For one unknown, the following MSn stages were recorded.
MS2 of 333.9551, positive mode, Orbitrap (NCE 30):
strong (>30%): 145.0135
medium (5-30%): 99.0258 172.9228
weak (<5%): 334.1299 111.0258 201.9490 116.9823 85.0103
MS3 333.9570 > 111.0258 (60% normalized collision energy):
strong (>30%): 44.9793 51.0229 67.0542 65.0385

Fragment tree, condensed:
C11H13BrNO2S2+ -(C5H6BrNO2S)-> C6H7S+
adduct	[M+H-H2O]+
formula	C11H14BrNO3S2
smiles	Brc1ccc(C(=O)NCC2(O)CSCCSC2)o1
